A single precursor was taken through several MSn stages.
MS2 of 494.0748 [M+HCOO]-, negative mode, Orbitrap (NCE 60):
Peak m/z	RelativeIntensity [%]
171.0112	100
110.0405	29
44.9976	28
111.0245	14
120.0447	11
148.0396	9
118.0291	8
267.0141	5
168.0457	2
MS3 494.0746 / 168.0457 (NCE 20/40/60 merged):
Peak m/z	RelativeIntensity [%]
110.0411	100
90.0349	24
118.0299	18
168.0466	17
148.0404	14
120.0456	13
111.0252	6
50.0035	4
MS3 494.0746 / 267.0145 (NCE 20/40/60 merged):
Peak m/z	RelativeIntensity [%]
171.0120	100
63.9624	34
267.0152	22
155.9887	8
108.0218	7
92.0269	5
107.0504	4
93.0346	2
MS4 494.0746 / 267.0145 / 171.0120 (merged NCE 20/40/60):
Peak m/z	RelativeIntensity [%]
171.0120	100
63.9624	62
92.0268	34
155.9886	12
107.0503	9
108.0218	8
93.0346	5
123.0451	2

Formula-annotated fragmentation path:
C22H21FNO7S2-, minus C10H10FNO4 gives C12H11O3S2-, minus C5H4S gives C7H7O3S-
What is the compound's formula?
C21H20FNO5S2
Identify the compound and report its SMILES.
COc1ccc(S(=O)(=O)C(CNC(=O)COc2ccccc2F)c2cccs2)cc1
